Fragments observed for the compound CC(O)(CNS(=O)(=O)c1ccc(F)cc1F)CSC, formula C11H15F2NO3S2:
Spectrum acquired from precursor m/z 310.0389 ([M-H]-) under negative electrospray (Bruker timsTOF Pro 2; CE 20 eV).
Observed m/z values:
- major [> 30 %]: 174.987, 191.994, 290.033 [C11H13FNO3S2-], 310.039 [C11H14F2NO3S2-]
- moderate [5–30 %]: 176.983, 178.068, 242.030 [C10H9FNO3S-], 248.020 [C9H8F2NO3S-]
